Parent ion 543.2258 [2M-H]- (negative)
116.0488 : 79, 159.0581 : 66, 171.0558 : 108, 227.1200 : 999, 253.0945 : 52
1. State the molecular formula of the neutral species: C15H16N2O3
2. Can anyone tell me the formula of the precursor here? C30H31N4O6-
3. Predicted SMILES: O=C(O)CC1CCCN1C(=O)c1ccc2[nH]ccc2c1
4. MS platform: Bruker timsTOF Pro 2
5. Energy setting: 60 eV
6. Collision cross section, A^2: 275.3
